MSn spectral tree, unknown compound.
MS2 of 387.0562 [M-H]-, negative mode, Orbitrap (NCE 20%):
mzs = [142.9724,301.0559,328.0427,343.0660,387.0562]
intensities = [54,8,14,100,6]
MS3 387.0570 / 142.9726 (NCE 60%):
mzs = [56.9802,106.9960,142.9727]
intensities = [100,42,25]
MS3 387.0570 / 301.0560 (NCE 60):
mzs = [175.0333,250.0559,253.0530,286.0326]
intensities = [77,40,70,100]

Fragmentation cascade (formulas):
C19H16ClN2O3S-, minus C13H12N2O3 gives C6H4ClS-
C19H16ClN2O3S-, minus C3H2O3 gives C16H14ClN2S-
FORMULA	C19H17ClN2O3S
SMILES	CC(=O)Nc1cccc2c1c(Sc1ccc(Cl)cc1)c(C)n2CC(=O)O
